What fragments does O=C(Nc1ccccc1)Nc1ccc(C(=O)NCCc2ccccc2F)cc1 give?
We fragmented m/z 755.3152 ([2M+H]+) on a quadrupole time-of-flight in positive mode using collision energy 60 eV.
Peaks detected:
378.1616, 100 C22H21FN3O2+ | 285.1037, 87 C16H14FN2O2+ | 239.0819, 36 C14H11N2O2+ | 146.0234, 22 C8H4NO2+ | 120.0442, 14 C7H6NO+ | 213.1026, 12 C13H13N2O+
